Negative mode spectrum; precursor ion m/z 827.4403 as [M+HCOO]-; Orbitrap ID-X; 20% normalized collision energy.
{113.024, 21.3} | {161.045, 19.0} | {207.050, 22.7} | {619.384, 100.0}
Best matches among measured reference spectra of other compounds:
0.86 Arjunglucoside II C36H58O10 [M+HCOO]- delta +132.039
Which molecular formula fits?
C41H66O14
MS2 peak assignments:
619.384 C35H55O9-; 207.050 C7H11O7-; 113.024 C5H5O3-
Which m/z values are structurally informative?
113.024 = hexuronic-acid or hexose ring fragment
What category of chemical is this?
Prenol lipids / Terpene glycosides
Which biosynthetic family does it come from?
Terpenoids > Triterpenoids
What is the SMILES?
CC1(C)CCC2(C(=O)OC3OC(CO)C(O)C(O)C3O)CCC3(C)C(=CCC4C5(C)CC(O)C(OC6OCC(O)C(O)C6O)C(C)(CO)C5CCC43C)C2C1
Annotated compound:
3-Ara-28-Glc-Bayogenin
In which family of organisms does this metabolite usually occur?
Fabaceae
